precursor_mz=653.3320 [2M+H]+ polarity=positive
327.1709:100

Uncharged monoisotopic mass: 326.1630. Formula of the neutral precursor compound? C19H22N2O3. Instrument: Bruker timsTOF Pro 2. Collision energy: 20 eV. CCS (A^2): 259.7.
